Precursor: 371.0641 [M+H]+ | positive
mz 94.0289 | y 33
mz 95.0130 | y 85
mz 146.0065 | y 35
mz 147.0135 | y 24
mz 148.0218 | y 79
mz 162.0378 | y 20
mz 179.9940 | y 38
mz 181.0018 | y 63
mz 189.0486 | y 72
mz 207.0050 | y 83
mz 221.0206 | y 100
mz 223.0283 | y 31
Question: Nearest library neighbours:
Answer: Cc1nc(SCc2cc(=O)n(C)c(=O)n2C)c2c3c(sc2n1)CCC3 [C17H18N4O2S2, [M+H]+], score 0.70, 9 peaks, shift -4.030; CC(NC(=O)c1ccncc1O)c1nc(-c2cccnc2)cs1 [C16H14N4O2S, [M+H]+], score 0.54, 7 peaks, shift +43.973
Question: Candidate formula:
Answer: C17H14N4O2S2
Question: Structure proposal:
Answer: Cc1nc(SCc2noc(-c3ccco3)n2)c2c3c(sc2n1)CCC3
Question: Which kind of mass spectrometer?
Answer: Bruker timsTOF Pro 2
Question: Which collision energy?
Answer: 60 eV
Question: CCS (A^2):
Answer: 187.5
